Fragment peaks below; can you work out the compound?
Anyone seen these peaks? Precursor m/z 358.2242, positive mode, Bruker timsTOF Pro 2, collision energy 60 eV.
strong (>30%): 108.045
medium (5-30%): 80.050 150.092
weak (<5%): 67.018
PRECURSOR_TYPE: [M+H]+. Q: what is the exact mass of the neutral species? 357.2165. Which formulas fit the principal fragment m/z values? 150.092 C9H12NO+; 108.045 C6H6NO+; 80.050 C5H6N+. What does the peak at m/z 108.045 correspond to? C6H6NO+. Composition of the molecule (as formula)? C19H27N5O2. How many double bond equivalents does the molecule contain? 9. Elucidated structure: Cc1c(C(=O)NC2CCC(=O)N(C)C2c2ccnn2C)ccn1C(C)C.
